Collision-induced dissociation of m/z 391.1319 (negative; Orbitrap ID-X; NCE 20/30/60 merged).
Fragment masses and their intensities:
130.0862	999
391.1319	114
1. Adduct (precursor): [M-H]-
2. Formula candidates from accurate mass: C16H28ClF3O3S (-2.0 ppm), C12H29N2O8PS (+2.4 ppm), C19H24N2O5S (-3.6 ppm), C22H26ClFOS (+3.8 ppm), C12H24ClF3N6OS (+4.8 ppm); 74 CHNOPSFCl formulas within 5 ppm
3. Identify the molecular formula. C19H24N2O5S
4. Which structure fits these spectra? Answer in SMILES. O(C)c1cccc(-c2nc(CC(=O)NC(CC(C)C)C(=O)O)cs2)c1OC
